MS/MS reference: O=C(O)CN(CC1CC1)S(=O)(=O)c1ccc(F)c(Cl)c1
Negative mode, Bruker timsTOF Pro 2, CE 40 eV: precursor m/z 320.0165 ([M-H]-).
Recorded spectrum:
Abundant (over 30%): 192.953 [C6H3ClFO2S-] 128.991 [C6H3ClF-]
Less abundant (5 to 30%): 262.009 [C10H10ClFNO2S-]
CCS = 166.8
